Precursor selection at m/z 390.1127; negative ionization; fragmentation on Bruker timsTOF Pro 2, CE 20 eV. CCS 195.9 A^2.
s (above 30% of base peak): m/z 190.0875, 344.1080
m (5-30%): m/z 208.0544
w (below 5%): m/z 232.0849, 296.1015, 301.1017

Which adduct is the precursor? [M+HCOO]-. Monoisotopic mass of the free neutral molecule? 345.1147. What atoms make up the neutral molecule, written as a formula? C17H19N3O3S. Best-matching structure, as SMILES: COc1cccc2cc(C(C)NC(=O)NC(C)c3nccs3)oc12.
